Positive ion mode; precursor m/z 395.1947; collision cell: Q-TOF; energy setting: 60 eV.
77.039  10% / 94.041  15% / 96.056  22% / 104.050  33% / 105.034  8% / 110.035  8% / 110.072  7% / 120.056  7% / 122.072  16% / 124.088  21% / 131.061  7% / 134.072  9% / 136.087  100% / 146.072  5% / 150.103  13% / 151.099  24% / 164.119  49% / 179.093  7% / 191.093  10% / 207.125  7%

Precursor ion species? [M+H]+
Candidate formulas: C19H22N8O2 (+2.2 ppm), C23H26N2O4 (-4.7 ppm), C19H33ClFO3P (+8.7 ppm); 92 CHNOPSFCl formulas within 10 ppm
Which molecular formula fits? C19H22N8O2
Main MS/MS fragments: 164.119 C9H14N3+, 151.099 C7H11N4+, 136.087 C7H10N3+
Proposed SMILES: CCn1nccc1N1CCCC(NC(=O)Cn2nnc(-c3ccccc3)n2)C1=O
